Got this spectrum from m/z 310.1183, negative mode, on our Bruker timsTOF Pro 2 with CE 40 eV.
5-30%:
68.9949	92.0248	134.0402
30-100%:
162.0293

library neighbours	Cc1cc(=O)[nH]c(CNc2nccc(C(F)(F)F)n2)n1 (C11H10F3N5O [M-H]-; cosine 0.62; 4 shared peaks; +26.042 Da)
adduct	[M-H]-
candidate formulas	C12H18ClN7O (-1.8 ppm), C10H22FN5OS2 (+1.9 ppm), C15H16F3N3O (+3.3 ppm), C13H13N9O (+4.1 ppm), C12H25NO4S2 (+9.9 ppm); 37 CHNOPSFCl formulas within 10 ppm
formula	C15H16F3N3O
fragments	162.0293 C5H3F3N3-; 92.0248 C4H2N3-; 68.9949 CF3-
groups	alcohol, benzene ring, pyrimidine, trifluoromethyl
smiles	CC(c1ccccc1)C(CO)Nc1nccc(C(F)(F)F)n1
